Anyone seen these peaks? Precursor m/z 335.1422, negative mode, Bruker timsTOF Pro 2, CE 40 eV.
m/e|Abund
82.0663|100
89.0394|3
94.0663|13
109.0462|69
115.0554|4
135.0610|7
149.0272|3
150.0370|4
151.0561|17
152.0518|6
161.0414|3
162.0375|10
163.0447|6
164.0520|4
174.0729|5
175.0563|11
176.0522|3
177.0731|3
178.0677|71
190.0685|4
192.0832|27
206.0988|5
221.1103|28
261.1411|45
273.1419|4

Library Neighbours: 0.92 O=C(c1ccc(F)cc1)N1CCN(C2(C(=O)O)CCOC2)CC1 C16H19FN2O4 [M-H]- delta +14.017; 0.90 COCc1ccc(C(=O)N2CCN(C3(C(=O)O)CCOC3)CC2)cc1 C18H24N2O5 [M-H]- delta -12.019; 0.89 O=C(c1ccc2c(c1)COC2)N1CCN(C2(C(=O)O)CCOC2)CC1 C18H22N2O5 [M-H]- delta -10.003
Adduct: [M-H]-
Formula: C17H21FN2O4
Fragments: 178.0677 C10H9FNO-; 109.0462 C7H6F-; 82.0663 C5H8N-
Smiles: c1(C)cc(F)ccc1C(=O)N1CCN(C2(C(=O)O)CCOC2)CC1
Name: 3-[4-(4-fluoro-2-methylbenzoyl)piperazin-1-yl]oxolane-3-carboxylic acid
